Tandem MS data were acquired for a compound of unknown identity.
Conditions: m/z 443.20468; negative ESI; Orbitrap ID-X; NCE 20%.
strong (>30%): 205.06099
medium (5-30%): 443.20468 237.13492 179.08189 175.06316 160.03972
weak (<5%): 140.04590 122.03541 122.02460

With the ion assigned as [M-H]-, the free molecule has mass 443.20468 + 1.0073 = 444.2120.
With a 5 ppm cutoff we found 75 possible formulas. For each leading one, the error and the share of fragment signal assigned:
C21H28N6O5 -0.4 ppm, 100%
C16H29ClN10O3 +1.6 ppm, 100%
C15H29N10O4P +2.0 ppm, 100%
C16H28F4N6O4 +2.6 ppm, 100%
Tie-break: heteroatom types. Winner C21H28N6O5 (-0.4 ppm, RDBE 11); runner-up C16H29ClN10O3 needs more element kinds.
Reading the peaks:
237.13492 C11H17N4O2-, loss of C10H10N2O3
205.06099 C10H9N2O3-, loss of C11H18N4O2
179.08189 C9H11N2O2-, loss of C12H16N4O3
175.06316 C8H7N4O-, loss of C13H20N2O4
160.03972 C9H6NO2-, loss of C12H21N5O3
Fragment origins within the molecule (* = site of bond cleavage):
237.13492 *Nc1cnn(CC(=O)N2CC(C)OC(C)C2)c1
205.06099 *C(=O)NC(CC)c1cccc([N+](=O)[O-])c1
179.08189 *NC(CC)c1cccc([N+](=O)[O-])c1
Hence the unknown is CCC(NC(=O)Nc1cnn(CC(=O)N2CC(C)OC(C)C2)c1)c1cccc([N+](=O)[O-])c1, corresponding to C21H28N6O5.
Why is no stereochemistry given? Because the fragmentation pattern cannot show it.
